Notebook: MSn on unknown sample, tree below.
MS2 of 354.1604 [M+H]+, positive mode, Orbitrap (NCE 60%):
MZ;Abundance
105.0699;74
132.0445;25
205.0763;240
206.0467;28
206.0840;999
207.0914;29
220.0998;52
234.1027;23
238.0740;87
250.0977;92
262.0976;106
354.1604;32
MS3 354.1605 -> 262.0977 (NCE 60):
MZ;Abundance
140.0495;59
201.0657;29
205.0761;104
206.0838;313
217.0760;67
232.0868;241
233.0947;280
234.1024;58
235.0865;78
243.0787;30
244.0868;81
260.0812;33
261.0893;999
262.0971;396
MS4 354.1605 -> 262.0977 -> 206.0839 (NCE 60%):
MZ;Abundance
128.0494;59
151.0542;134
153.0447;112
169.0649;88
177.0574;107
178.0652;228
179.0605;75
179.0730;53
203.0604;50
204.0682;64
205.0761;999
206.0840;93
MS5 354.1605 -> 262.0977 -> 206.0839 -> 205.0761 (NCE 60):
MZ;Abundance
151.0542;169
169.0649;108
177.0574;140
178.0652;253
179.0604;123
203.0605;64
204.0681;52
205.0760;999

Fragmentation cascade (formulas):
C23H20N3O+ -(C7H8)-> C16H12N3O+ -(C2H2NO)-> C14H10N2+ -(H)-> C14H9N2+
Deduce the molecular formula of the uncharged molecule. C23H19N3O. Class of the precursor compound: Quinoline carboxamides. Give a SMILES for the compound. O=C(NCCc1ccccc1)c1cc(-c2cccnc2)nc2ccccc12. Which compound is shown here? N-(2-phenylethyl)-2-(pyridin-3-yl)quinoline-4-carboxamide.
